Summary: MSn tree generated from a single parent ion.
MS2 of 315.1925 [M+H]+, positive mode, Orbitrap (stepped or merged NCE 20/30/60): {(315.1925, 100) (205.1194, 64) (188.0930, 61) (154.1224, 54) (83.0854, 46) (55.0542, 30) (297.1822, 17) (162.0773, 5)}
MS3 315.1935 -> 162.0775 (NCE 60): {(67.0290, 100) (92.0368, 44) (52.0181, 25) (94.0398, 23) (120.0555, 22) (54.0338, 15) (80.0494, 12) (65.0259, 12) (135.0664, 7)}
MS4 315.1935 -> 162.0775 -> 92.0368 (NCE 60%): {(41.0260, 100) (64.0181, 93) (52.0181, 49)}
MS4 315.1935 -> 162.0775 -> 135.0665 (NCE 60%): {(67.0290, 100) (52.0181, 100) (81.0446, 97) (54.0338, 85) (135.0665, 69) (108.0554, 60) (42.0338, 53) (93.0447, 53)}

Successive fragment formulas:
C16H23N6O+ -(C9H15NO)-> C7H8N5+ -(C2H4N3)-> C5H4N2+
C16H23N6O+ -(C9H15NO)-> C7H8N5+ -(CHN)-> C6H7N4+
{"formula": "C16H22N6O", "smiles": "O=C(NCCNc1ccc(-n2cccn2)nn1)C1CCCCC1"}
